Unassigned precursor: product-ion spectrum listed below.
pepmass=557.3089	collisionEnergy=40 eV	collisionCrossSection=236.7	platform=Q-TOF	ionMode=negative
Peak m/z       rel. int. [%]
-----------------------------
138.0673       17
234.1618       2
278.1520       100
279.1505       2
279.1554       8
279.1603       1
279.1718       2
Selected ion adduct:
[2M-H]-
Formula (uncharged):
C14H21N3O3
SMILES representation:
C(=O)(O)CC1(NC(=O)c2cnn(CC)c2)CCCCC1
